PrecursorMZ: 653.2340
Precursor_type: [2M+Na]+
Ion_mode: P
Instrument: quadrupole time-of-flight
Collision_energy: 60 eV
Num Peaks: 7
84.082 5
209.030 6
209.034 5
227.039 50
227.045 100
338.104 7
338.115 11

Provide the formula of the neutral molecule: C16H17N3O4. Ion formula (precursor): C32H34N6NaO8+. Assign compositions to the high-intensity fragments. 227.045 C12H7N2O3+, 209.034 C12H5N2O2+, 84.082 C5H10N+. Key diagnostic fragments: 84.082 = tetrahydropyridinium (piperidine type). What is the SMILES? C1CCN(C(=O)Cn2ncc3ccccc3c2=O)C(C(=O)O)C1. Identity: (2R)-1-[2-(1-oxo-1,2-dihydrophthalazin-2-yl)acetyl]piperidine-2-carboxylic acid.
